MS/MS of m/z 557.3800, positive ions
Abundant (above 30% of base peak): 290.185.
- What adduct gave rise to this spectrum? [2M+Na]+
- Which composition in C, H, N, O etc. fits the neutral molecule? C14H25N3O2
- Peak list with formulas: 290.185 C14H25N3NaO2+
- Instrument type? Bruker timsTOF Pro 2
- Which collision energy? 20 eV
- CCS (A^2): 240.6
